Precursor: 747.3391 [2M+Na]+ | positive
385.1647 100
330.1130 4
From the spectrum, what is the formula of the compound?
C21H22N4O2
Precursor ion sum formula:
C42H44N8NaO4+
Instrument:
Bruker timsTOF Pro 2
CE:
stepped 20/40/60 eV
CCS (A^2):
274.9
